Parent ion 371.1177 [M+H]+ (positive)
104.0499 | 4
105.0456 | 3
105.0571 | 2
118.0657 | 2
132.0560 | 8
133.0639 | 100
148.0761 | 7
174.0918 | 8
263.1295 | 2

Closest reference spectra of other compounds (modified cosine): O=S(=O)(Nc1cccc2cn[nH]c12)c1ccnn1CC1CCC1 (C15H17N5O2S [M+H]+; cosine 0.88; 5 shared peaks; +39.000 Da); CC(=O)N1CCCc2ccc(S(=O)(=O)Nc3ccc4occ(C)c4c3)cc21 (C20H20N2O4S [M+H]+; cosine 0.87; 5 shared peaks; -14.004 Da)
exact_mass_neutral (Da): 370.1100
So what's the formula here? C18H18N4O3S
Fragment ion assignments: 174.0918 C11H12NO+, 148.0761 C9H10NO+, 132.0560 C7H6N3+, 104.0499 C7H6N+
Sum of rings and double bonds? 12
Q: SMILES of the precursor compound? CC(=O)N1c2ccc(S(=O)(=O)Nc3cccc4cn[nH]c34)cc2CC1C
Instrument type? Bruker timsTOF Pro 2
Collision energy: 40 eV
Collision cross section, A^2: 183.1
